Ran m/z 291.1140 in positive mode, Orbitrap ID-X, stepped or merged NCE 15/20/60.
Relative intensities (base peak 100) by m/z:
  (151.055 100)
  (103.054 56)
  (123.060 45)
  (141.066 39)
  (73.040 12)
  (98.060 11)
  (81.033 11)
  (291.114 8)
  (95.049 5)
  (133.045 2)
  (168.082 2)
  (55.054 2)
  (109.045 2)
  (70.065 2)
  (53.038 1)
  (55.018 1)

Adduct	[M+H]+
Formula	C15H15FN2O3
Groups	urea, benzene ring, furan, aryl fluoride
Smiles	O=C(NCc1ccoc1)NC1CCOc2ccc(F)cc21
